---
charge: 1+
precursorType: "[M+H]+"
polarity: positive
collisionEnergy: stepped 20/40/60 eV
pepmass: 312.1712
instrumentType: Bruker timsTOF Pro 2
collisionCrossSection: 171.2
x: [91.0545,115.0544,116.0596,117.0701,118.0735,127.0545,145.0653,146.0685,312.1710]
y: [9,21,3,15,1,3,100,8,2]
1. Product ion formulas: 145.0653 C10H9O+, 117.0701 C9H9+, 115.0544 C9H7+
2. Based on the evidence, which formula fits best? C18H21N3O2
3. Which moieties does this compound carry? methoxy, tertiary amine, benzene ring, pyrrolidine, imidazole
4. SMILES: COC1CC(c2ncc[nH]2)N(CC2=Cc3ccccc3OC2)C1
